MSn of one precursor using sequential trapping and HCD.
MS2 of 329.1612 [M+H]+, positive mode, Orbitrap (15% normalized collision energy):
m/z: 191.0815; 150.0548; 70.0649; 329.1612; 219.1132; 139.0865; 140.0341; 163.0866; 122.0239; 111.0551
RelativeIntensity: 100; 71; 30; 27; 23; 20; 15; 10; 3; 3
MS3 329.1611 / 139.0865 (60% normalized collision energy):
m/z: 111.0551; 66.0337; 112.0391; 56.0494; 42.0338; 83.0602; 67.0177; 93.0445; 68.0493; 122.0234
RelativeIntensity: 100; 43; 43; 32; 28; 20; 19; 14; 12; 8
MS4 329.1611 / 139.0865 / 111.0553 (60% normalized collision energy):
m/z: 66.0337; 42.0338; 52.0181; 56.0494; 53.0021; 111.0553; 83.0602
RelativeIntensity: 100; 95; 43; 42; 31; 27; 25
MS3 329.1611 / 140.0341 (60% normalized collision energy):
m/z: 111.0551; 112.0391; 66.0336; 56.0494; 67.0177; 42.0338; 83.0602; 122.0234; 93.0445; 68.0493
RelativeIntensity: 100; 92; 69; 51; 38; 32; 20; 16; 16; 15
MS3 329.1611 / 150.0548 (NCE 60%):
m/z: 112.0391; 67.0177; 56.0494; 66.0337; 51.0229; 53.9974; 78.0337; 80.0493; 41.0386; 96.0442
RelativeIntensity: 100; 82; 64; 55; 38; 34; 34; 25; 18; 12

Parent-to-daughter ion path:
C17H21N4O3+, minus C10H10N2O2 gives C7H11N2O+, minus C2H4 gives C5H7N2O+
C17H21N4O3+, minus C9H13N3O gives C8H8NO2+
formula	C17H20N4O3
smiles	c1(OC2CCN(C(=O)c3cccnc3OCC)C2)ccc(C)nn1
